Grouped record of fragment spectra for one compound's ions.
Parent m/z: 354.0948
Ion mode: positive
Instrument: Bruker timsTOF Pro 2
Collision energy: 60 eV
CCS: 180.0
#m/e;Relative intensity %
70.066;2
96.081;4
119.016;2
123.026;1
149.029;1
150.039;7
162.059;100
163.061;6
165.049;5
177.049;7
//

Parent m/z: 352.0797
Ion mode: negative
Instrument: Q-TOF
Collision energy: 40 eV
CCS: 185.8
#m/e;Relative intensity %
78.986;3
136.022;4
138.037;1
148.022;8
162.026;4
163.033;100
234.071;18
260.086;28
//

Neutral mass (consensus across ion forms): 353.0875 from 354.0948 as [M+H]+, 353.0870 from 352.0797 as [M-H]-
What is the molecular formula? C15H19N3O3S2
For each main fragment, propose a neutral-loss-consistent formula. from the [M-H]- precursor, 260.086 C13H14N3OS-; 234.071 C11H12N3OS-; 163.033 C8H7N2S-; 148.022 C8H6NS-; 136.022 C7H6NS-
Best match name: 2-[(1,1-dioxo-1lambda6-thiolan-3-yl)(methyl)amino]-N-(6-methyl-1,3-benzothiazol-2-yl)acetamide
Give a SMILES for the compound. Cc1ccc2nc(NC(=O)CN(C)C3CCS(=O)(=O)C3)sc2c1
